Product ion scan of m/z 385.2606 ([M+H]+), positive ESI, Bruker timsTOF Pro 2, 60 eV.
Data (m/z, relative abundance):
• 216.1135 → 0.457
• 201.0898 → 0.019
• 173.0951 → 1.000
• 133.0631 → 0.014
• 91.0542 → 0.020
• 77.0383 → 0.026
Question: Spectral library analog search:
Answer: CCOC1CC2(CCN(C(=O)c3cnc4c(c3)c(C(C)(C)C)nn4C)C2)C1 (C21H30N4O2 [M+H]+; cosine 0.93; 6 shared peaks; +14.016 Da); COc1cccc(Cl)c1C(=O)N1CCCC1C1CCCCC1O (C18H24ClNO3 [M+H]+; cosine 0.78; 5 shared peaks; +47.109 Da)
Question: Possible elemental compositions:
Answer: C17H35F3N4S (-0.3 ppm), C22H32N4O2 (+2.1 ppm), C15H29FN10O (+6.1 ppm), C22H37FO2S (+9.1 ppm); 38 CHNOPSFCl formulas within 10 ppm
Question: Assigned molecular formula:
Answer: C22H32N4O2
Question: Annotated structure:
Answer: CCOC1CC(N(C)C(=O)c2cnc3c(c2)c(C(C)(C)C)nn3C)C12CCC2
